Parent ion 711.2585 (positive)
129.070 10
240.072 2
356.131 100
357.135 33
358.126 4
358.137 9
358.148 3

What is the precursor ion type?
[2M+H]+
Assigned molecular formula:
C20H21NO3S
Main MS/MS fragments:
356.131 C20H22NO3S+, 129.070 C10H9+
Give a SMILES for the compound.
c12ccccc1C1C(C2)C1NC(=O)c1ccc(S(=O)(=O)C(C)C)cc1
Which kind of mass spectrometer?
Bruker timsTOF Pro 2
Which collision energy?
20 eV
CCS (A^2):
279.5
